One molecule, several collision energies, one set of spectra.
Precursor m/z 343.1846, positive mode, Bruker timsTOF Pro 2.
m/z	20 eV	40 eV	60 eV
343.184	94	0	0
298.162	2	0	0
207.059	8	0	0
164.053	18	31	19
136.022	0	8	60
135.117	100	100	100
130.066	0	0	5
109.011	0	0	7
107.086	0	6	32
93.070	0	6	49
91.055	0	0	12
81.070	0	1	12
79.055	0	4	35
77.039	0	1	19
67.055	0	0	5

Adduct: [M+H]+
Fragments: 164.053 C9H10NS+, 136.022 C7H6NS+, 135.117 C10H15+, 107.086 C8H11+, 93.070 C7H9+, 81.070 C6H9+, 79.055 C6H7+, 77.039 C6H5+
Formula: C20H26N2OS
Smiles: O=C(CN1CCSc2ccccc21)NC12CC3CC(CC(C3)C1)C2
Name: N-(adamantan-1-yl)-2-(3,4-dihydro-2H-1,4-benzothiazin-4-yl)acetamide
